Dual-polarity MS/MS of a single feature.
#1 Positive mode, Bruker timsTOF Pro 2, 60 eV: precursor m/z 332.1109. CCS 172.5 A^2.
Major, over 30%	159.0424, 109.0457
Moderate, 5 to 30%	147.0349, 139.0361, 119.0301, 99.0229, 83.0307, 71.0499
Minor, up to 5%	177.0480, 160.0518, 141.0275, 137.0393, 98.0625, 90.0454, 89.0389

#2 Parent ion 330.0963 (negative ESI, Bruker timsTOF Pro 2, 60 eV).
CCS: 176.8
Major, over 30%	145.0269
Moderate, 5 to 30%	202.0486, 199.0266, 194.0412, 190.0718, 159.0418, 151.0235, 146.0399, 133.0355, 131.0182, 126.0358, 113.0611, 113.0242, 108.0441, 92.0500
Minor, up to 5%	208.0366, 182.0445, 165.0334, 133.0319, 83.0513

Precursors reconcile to 331.1036 from 332.1109 as [M+H]+; 331.1036 from 330.0963 as [M-H]-.
Q: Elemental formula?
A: C15H16F3NO4
Q: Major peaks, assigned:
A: from the [M+H]+ precursor, 159.0424 C8H6F3+, 71.0499 C4H7O+
Q: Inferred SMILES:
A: O=C(O)CN(Cc1ccc(C(F)(F)F)cc1)C(=O)C1CCCO1
